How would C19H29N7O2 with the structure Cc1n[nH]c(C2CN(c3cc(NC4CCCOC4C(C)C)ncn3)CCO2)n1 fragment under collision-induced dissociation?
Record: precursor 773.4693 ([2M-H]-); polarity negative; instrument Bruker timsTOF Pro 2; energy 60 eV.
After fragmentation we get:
124.052(4) [C5H6N3O-]
236.140(9) [C12H18N3O2-]
386.231(100) [C19H28N7O2-]
CCS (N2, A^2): 273.8
